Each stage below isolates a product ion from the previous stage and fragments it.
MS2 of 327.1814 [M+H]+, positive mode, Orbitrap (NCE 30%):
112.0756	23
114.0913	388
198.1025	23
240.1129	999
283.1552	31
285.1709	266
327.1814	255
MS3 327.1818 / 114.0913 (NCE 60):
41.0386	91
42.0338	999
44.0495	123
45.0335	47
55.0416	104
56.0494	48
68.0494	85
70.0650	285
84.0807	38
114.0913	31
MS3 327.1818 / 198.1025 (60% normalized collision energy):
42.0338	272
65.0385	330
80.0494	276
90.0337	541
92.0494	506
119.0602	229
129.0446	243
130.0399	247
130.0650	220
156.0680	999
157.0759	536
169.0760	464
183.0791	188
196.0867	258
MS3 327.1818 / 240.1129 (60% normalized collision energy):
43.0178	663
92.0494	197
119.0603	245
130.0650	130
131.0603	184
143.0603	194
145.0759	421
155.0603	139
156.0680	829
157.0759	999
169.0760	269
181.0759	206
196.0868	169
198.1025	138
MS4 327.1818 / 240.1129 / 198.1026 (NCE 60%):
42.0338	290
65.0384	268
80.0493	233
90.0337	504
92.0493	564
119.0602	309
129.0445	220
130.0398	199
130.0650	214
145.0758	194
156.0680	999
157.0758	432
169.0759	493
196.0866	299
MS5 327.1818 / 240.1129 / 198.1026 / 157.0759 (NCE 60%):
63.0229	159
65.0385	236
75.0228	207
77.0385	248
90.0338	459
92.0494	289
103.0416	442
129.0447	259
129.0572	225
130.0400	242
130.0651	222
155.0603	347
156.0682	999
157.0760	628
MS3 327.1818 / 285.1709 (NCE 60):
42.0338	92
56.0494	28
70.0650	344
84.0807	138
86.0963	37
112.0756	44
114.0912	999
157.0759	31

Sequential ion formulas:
C18H23N4O2+, minus C12H11N3O gives C6H12NO+
C18H23N4O2+, minus C6H11NO2 gives C12H12N3+
C18H23N4O2+, minus C4H9NO gives C14H14N3O+, minus C2H2O gives C12H12N3+, minus C2H3N gives C10H9N2+
C18H23N4O2+, minus C2H2O gives C16H21N4O+
Elemental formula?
C18H22N4O2
Identify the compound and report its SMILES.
CC(=O)c1c(C)nn2c3ccccc3n(CCN3CCOCC3)c12
